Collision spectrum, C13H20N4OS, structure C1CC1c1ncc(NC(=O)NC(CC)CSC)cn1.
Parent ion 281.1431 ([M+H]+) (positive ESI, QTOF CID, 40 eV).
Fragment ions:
BEGIN PEAKS
162.0667	100
136.0874	19
134.0353	33
109.0765	7
108.0561	22
107.0610	6
106.0406	5
81.0453	3
79.0295	3
END PEAKS
CCS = 172.9
